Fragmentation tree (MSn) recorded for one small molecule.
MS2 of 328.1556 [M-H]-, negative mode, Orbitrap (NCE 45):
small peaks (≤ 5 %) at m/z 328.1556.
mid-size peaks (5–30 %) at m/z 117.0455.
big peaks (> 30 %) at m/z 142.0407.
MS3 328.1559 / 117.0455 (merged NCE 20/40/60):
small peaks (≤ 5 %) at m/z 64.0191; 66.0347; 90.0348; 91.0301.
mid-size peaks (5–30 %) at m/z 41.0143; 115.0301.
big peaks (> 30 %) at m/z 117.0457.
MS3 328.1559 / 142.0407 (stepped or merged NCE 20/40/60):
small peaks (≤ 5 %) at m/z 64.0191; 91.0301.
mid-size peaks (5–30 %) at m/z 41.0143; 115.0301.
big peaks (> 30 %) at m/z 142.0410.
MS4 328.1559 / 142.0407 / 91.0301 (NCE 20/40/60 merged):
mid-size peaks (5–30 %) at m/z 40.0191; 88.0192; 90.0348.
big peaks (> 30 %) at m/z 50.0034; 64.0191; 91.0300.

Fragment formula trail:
C20H18N5-, minus C13H13N3 gives C7H5N2-
formula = C20H19N5
smiles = Cc1cc(C)c(Nc2ccnc(Nc3ccc(C#N)cc3)n2)c(C)c1
name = Dapivirine
